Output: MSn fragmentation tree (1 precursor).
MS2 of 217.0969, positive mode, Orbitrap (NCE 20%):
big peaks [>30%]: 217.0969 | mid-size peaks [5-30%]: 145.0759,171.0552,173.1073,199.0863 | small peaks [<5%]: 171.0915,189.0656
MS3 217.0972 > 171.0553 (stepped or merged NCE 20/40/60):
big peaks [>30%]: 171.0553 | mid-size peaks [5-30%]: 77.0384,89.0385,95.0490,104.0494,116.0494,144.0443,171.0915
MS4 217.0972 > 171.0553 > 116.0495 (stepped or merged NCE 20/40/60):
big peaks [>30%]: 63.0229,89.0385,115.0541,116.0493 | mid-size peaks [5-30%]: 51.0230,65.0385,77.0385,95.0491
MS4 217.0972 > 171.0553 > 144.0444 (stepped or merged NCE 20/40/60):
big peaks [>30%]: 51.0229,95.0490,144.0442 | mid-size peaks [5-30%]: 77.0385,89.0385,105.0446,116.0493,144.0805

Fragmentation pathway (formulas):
C12H13N2O2+ -(C2H6O)-> C10H7N2O+ -(C2HNO)-> C8H6N+
C12H13N2O2+ -(C2H6O)-> C10H7N2O+ -(CHN)-> C9H6NO+
1. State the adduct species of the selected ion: [M+H]+
2. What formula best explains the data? C12H12N2O2
3. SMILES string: CCn1ncc(C(=O)O)c1-c1ccccc1
